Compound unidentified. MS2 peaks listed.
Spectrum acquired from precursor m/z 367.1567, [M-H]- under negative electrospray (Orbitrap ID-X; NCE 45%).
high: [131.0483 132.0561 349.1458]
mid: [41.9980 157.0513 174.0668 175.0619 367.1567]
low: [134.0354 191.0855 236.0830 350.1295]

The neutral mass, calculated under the [M-H]- assumption, is 367.1567 + 1.0073 = 368.1640 Da.
40 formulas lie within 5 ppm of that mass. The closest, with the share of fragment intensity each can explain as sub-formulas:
C23H20N4O +0.7 ppm, 100%
C13H18F2N10O +1.8 ppm, 100%
C20H21FN4O2 -2.4 ppm, 100%
C11H23F2N8O2P -2.7 ppm, 91%
Coverage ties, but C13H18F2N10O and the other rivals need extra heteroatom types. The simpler C23H20N4O is right (+0.7 ppm; RDBE 16).
Annotated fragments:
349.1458 C23H17N4-, loss of water (H2O)
175.0619 C8H7N4O-, loss of C15H12
174.0668 C9H8N3O-, loss of C14H11N
157.0513 C8H5N4-, loss of C15H14O
132.0561 C7H6N3-, loss of C16H13NO
131.0483 C7H5N3-, loss of C16H14NO
41.9980 CNO-, loss of C22H19N3; cyanate
Fragment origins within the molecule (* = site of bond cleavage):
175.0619 *N(*)C(=O)c1ccnc2nc(C)[nH]c12
132.0561 *c1ccnc2nc(C)[nH]c12
131.0483 *c1ccnc2nc(C)[nH]c12
Assigned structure Cc1nc2nccc(C(=O)N3CCc4ccccc4C3c3ccccc3)c2[nH]1; molecular formula C23H20N4O.
